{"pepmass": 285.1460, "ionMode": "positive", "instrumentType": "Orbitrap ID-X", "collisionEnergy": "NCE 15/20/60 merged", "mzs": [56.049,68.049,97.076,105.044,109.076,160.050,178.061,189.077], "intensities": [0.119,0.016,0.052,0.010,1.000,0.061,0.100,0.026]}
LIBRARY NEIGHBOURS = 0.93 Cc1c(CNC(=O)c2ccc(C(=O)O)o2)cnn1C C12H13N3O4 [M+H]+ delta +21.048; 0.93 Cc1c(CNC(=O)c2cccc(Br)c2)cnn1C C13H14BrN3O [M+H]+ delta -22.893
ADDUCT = [M+H]+
CANDIDATE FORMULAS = C16H19F3O (-0.3 ppm), C14H16N6O (+0.6 ppm), C12H25ClO5 (-1.2 ppm), C13H26ClFOS (+3.6 ppm), C12H26FO2PS (+4.3 ppm); 12 CHNOPSFCl formulas within 5 ppm
FORMULA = C14H16N6O
RDBE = 10
SMILES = Cc1ccn2ncc(C(=O)NCc3cnn(C)c3C)c2n1
